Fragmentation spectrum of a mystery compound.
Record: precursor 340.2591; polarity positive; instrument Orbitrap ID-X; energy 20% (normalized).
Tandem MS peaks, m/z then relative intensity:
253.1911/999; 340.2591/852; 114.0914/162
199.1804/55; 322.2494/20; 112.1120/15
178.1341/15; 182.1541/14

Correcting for [M+H]+, the parent compound comes out at 340.2591 - 1.0073 = 339.2518 Da.
Within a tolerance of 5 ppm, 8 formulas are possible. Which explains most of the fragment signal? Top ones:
C18H33N3O3 -1.1 ppm, 100%
C12H34N7O2P +2.0 ppm, 96%
C11H33N9OS -3.1 ppm, 20%
C11H30FN9O2 +3.5 ppm, 96%
C18H33N3O3 explains the most fragment signal, so it is taken as the formula (-1.1 ppm, 4 rings plus double bonds).
Fragment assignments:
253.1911 C14H25N2O2+, loss of morpholine (C4H9NO)
199.1804 C11H23N2O+, loss of C7H11NO2
114.0914 C6H12NO+, loss of C12H22N2O2
Here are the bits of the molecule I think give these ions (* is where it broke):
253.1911 *C1(CNC(=O)CN2CCCC2CO)CCCCC1
199.1804 *NCC1(N2CCOCC2)CCCCC1
114.0914 *CN1CCCC1CO
Spectrum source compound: O=C(CN1CCCC1CO)NCC1(N2CCOCC2)CCCCC1, C18H33N3O3.
